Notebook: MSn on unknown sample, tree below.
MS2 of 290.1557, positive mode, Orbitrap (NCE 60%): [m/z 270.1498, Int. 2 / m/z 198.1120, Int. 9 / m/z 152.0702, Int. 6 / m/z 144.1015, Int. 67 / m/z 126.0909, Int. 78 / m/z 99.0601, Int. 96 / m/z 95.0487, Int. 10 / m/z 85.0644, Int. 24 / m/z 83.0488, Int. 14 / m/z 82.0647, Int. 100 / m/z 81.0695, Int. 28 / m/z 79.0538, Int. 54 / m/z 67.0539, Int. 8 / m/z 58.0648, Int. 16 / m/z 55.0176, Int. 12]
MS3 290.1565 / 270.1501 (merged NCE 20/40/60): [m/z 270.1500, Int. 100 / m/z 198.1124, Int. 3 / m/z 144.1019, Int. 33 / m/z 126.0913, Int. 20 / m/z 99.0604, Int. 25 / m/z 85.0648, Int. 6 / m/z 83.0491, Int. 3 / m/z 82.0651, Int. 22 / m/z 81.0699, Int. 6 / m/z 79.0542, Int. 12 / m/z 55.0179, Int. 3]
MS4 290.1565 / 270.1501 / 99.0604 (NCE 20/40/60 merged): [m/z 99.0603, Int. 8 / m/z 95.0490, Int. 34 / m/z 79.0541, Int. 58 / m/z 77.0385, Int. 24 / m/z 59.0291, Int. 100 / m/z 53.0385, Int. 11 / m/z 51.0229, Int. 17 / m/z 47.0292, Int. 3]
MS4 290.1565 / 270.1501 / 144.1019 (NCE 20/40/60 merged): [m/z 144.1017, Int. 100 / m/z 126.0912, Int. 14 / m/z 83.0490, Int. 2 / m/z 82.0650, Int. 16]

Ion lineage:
C14H22F2NO3+, minus FH gives C14H21FNO3+, minus C8H13NO3 gives C6H8F+
C14H22F2NO3+, minus FH gives C14H21FNO3+, minus C7H7FO gives C7H14NO2+
Adduct	[M+H]+
Formula	C14H21F2NO3
Smiles	O=C(O)CC1CCN(C(=O)C2CCC(F)(F)CC2)CC1
Name	2-[1-(4,4-difluorocyclohexanecarbonyl)piperidin-4-yl]acetic acid
